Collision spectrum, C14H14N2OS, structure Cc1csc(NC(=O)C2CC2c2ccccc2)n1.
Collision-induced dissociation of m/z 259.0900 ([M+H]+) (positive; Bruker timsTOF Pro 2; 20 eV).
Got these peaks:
strong (>30%): 115.033 [C4H7N2S+] 145.066 [C10H9O+]
medium (5-30%): 117.071 [C9H9+] 127.055 [C10H7+] 259.091 [C14H15N2OS+]
weak (<5%): 141.013 [C5H5N2OS+] 241.081 [C14H13N2S+]
CCS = 163.8
